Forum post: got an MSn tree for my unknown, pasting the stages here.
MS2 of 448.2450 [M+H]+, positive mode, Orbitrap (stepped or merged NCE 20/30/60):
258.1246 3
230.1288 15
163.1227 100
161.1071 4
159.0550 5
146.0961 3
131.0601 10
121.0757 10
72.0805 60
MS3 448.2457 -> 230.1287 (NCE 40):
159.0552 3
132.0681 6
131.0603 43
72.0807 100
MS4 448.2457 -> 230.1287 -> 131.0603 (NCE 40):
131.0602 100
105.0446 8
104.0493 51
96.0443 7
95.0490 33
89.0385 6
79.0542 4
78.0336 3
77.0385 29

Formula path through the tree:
C24H30N7O2+ -(C11H14N4O)-> C13H16N3O+ -(C5H9NO)-> C8H7N2+
FORMULA: C24H29N7O2
SMILES: CCCC(NC(=O)Cc1ccc(-n2cnnn2)cc1)C(=O)Nc1cccc(N2CCCC2)c1
